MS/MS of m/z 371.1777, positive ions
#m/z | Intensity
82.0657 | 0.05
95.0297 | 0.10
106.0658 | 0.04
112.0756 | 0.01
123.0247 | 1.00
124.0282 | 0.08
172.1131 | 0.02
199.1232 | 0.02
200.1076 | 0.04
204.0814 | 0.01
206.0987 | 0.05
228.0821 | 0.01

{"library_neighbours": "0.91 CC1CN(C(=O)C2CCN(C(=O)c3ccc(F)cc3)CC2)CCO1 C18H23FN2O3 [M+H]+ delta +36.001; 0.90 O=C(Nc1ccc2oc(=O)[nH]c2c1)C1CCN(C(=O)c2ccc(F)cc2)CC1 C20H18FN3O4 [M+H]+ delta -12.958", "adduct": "[M+H]+", "candidate_formulas": "C21H23FN2O3 (+3.1 ppm), C29H22 (-4.7 ppm), C17H27F4O2P (+5.3 ppm), C10H23FN8O6 (-5.5 ppm), C18H25ClF2N4 (-8.5 ppm); 73 CHNOPSFCl formulas within 10 ppm", "formula": "C21H23FN2O3", "precursor_ion": "C21H24FN2O3+", "fragments": "206.0987 C12H13FNO+, 123.0247 C7H4FO+, 95.0297 C6H4F+", "smiles": "C(=O)(Nc1cccc(COC)c1)C1CCN(C(=O)c2ccc(F)cc2)CC1", "instrument": "Bruker timsTOF Pro 2", "collision_energy": "40 eV", "ccs": "180.9"}
